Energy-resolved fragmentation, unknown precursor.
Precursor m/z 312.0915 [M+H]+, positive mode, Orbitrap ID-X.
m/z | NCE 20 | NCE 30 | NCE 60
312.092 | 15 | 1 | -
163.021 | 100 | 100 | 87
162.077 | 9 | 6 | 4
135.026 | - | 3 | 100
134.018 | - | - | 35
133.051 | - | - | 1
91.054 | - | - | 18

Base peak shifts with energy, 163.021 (C9H7OS+) first, then 135.026 (C8H7S+) at the top of the ramp.
{"fragments": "163.021 C9H7OS+; 135.026 C8H7S+; 134.018 C8H6S+", "formula": "C15H13N5OS", "smiles": "Cn1ncc2c(NCc3cc(-c4ccoc4)cs3)ncnc21"}
